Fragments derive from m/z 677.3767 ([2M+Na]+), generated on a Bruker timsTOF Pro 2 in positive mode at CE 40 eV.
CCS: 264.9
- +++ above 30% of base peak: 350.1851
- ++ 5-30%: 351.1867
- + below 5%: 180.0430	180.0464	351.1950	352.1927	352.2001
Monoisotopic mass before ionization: 327.1947. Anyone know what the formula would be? C19H25N3O2. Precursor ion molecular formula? C38H50N6NaO4+. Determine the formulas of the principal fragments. 180.0430 C10H7NNaO+. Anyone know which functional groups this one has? amide; secondary amine; benzene ring; pyridine; piperidine. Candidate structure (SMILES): CC(C)C(=O)N1CCC(NCc2cc3ccccc3nc2O)CC1.
